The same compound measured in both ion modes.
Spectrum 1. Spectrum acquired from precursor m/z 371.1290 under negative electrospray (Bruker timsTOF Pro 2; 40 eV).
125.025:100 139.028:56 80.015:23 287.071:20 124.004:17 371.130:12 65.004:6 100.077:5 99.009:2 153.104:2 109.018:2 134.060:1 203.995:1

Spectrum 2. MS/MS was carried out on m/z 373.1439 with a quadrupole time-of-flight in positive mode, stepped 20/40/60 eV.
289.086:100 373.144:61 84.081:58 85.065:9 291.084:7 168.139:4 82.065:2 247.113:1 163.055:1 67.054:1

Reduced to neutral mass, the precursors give 372.1363 from 371.1290 as [M-H]-; 372.1366 from 373.1439 as [M+H]+.
Formula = C16H24N2O6S
Fragments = from the [M-H]- precursor, 287.071 C11H15N2O5S-; 125.025 C6H5O3-; 100.077 C5H10NO-; 65.004 C4HO-
Smiles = COC(=O)c1coc(S(=O)(=O)NC2CCN(C(=O)CC(C)C)CC2)c1
